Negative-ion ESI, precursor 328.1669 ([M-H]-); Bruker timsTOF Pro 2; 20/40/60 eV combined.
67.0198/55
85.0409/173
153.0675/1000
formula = C18H23N3O3
precursor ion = C18H22N3O3-
smiles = CC(CCc1ccccc1)NC(=O)NCCNC(=O)c1ccco1
name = N-(2-{[(4-phenylbutan-2-yl)carbamoyl]amino}ethyl)furan-2-carboxamide
